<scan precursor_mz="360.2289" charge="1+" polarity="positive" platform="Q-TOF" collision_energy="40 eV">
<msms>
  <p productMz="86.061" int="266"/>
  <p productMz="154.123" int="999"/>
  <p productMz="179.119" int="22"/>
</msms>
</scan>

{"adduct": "[M+H]+", "formula": "C20H29N3O3", "smiles": "C1CN(C2CCCC2)C(C(=O)N2CCN(c3ccc(O)cc3)CC2)CO1"}
